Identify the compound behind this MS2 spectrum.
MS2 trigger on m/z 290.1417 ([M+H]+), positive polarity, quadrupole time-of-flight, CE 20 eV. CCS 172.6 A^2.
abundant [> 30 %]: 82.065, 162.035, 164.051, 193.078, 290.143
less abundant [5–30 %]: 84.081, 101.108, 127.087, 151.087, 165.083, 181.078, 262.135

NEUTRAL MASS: 289.1339
FRAGMENTS: 101.108 C5H13N2+, 84.081 C5H10N+, 82.065 C5H8N+
FORMULA: C14H16FN5O
RDBE: 9
GROUPS: amide, primary amine, benzene ring, pyrrolidine, aryl fluoride
SMILES: NCC1CCN(C(=O)c2cn(-c3ccc(F)cc3)nn2)C1
NAME: 1-{1-[1-(4-fluorophenyl)-1H-1,2,3-triazole-4-carbonyl]pyrrolidin-3-yl}methanamine
